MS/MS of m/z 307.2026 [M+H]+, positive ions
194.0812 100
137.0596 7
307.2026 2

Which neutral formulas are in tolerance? C14H27FN2O4 (-0.5 ppm), C10H26N8OS (+1.0 ppm), C15H31O4P (-2.2 ppm), C17H26N2O3 (+3.2 ppm), C15H23FN6 (-4.9 ppm); 7 CHNOPSFCl formulas within 5 ppm
Empirical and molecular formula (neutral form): C17H26N2O3
Determine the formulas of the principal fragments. 194.0812 C10H12NO3+, 137.0596 C8H9O2+
Structure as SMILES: N(Cc1ccc(OCC(N)=O)c(OC)c1)C1CCCCCC1
Which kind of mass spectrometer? Orbitrap ID-X
Collision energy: 15% (normalized)
